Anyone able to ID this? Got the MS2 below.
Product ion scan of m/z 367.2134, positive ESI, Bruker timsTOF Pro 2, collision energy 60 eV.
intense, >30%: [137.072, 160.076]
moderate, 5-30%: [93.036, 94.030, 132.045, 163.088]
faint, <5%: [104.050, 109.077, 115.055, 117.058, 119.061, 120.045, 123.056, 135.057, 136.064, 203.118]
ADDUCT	[M+H]+
FORMULA	C21H26N4O2
GROUPS	tertiary amine; aniline nitrogen; benzene ring; pyridine; piperazine
SMILES	CCOc1cccc(N2CCN(CCCc3nc4ccccc4o3)CC2)n1
